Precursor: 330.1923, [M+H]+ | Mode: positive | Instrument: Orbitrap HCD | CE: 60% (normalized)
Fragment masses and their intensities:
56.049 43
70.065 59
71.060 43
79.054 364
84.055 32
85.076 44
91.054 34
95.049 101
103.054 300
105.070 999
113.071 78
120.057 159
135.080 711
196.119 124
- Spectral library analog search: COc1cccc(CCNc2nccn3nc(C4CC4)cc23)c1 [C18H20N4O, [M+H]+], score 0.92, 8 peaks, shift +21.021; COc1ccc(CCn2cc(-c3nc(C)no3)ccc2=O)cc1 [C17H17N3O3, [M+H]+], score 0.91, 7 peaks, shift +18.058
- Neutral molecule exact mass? 329.1852
- Formula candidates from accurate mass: C17H23N5O2 (-0.5 ppm), C17H31NOS2 (+1.0 ppm), C14H27ClF3N3 (+1.4 ppm); 13 CHNOPSFCl formulas within 5 ppm
- What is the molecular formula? C17H23N5O2
- Write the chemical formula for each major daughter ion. 135.080 C9H11O+; 120.057 C8H8O+; 105.070 C8H9+; 103.054 C8H7+; 79.054 C6H7+
- Unsaturation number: 9
- Predicted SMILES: C(C)(c1cccc(OC)c1)N1CCN(C(=O)c2cnnn2C)CC1
